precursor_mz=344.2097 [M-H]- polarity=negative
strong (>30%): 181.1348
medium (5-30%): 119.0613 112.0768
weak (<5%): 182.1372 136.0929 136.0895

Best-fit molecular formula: C18H27N5O2. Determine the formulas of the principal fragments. 181.1348 C10H17N2O-, 119.0613 C7H7N2-, 112.0768 C6H10NO-. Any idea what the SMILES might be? O=C(NCC1CC1)C1CCCN(C(=O)NC2CCCc3cn[nH]c32)C1. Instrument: Bruker timsTOF Pro 2. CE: 40 eV. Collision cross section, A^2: 182.7.
